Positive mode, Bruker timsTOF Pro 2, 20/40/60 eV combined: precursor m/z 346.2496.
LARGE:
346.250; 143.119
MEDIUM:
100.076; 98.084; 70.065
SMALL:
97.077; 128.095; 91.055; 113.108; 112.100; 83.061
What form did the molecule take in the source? [M+H]+
Fragment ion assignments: 143.119 C7H15N2O+, 100.076 C5H10NO+, 98.084 C5H10N2+
Which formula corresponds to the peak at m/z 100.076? C5H10NO+
Which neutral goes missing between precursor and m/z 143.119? C13H17NO
Assigned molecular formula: C20H31N3O2
double_bond_equivalents: 7
Detected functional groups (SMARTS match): amide, alcohol, tertiary amine, benzene ring, piperazine
Give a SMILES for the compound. C1CN(CC(=O)NCC2(c3ccccc3)CCCC2)CCN1CCO
